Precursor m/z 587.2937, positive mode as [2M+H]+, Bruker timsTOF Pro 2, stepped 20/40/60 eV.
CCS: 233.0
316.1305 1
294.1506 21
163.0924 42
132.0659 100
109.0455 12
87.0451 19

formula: C16H20FNO3
smiles: O=C(NC1(c2ccc(F)cc2)CCCC1)C1COCCO1
